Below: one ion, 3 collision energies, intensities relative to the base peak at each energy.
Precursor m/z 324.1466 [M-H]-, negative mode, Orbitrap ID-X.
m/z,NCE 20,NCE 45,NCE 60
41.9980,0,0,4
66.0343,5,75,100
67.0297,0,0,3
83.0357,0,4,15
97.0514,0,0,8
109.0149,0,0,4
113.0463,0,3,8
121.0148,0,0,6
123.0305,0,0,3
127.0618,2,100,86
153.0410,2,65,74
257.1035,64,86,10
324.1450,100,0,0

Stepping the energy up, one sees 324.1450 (C17H18N5O2-) lose its lead to 66.0343 (C4H4N-).
- Assigned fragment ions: 257.1035 C13H13N4O2-, 153.0410 C5H5N4O2-, 127.0618 C4H7N4O-, 83.0357 C2H3N4-, 66.0343 C4H4N-
- Provide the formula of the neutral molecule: C17H19N5O2
- Deduced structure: COCc1nc(NC(=O)CC(c2ccccc2)n2cccc2)n[nH]1
